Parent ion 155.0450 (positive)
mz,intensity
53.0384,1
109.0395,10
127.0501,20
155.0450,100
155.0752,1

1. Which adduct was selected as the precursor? [M+H]+
2. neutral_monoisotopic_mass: 154.0378
3. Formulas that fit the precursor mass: C4H8F2N2S (+0.6 ppm), C6H6N2O3 (-0.8 ppm)
4. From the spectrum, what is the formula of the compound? C6H6N2O3
5. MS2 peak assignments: 127.0501 C5H7N2O2+, 109.0395 C5H5N2O+
6. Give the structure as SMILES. Cc1cc(=O)c(C(=O)O)n[nH]1
7. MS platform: Orbitrap ID-X
8. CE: NCE 20%
